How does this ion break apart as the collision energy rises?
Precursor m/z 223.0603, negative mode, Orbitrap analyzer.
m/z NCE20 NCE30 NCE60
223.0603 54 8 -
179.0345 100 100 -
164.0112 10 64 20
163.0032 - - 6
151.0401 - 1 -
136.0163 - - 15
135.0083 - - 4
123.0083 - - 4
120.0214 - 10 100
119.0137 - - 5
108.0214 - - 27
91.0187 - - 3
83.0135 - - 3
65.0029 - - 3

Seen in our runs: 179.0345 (C9H7O4-) tops the low-energy scan, 120.0214 (C7H4O2-) tops the high-energy scan.
Ionized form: [M-H]-
Major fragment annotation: 179.0345 C9H7O4-, 164.0112 C8H4O4-, 136.0163 C7H4O3-, 120.0214 C7H4O2-, 108.0214 C6H4O2-
What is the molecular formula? C11H12O5
Assigned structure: COc1cc(O)c2c(c1)C(O)C(C)OC2=O
